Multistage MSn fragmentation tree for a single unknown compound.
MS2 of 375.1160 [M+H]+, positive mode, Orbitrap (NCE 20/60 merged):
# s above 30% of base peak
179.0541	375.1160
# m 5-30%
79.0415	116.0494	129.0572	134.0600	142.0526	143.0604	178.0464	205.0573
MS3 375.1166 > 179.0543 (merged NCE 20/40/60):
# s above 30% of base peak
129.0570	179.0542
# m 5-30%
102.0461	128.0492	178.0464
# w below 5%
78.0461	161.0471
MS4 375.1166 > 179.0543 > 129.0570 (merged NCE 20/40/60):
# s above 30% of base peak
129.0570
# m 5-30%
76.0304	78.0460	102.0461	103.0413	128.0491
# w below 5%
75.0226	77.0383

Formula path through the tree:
C20H13F2N6+ -(C10H6N5)-> C10H7F2N+ -(CF2)-> C9H7N+
FORMULA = C20H12F2N6
SMILES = FC(F)(c1ccc2ncccc2c1)c1nnc2ccc(-c3ccncc3)nn12
